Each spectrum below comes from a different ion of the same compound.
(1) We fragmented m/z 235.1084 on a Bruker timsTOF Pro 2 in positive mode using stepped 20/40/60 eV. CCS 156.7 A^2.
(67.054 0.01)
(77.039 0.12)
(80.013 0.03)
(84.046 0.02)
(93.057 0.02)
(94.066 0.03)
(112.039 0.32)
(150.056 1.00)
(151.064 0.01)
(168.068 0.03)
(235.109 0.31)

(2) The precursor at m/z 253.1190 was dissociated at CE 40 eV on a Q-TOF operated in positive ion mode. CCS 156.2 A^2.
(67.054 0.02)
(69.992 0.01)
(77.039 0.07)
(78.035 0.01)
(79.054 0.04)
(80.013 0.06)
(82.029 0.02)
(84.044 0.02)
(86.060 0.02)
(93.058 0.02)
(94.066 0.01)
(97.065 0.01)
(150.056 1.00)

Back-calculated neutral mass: 252.1117 from 235.1084 as [M+H-H2O]+, 252.1117 from 253.1190 as [M+H]+.
formula	C12H16N2O4
fragments	from the [M+H-H2O]+ precursor, 150.056 C8H8NO2+, 112.039 C5H6NO2+, 80.013 C4H2NO+
smiles	C(=O)(O)CCCNC(=O)c1noc2c1CCCC2
